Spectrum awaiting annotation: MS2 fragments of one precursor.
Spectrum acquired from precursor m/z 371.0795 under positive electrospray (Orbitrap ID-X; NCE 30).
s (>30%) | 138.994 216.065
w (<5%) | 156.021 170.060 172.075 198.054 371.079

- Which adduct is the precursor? [M+H]+
- neutral_monoisotopic_mass: 370.0720
- Major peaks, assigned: 216.065 C12H10NO3+, 156.021 C7H7ClNO+, 138.994 C7H4ClO+
- Which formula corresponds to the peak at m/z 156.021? C7H7ClNO+
- Give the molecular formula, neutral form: C19H15ClN2O4
- Key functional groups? carboxylic acid; amide; benzene ring; pyridine; aryl chloride
- Structure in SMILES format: O=C(NC(Cc1cc(=O)[nH]c2ccccc12)C(=O)O)c1ccccc1Cl
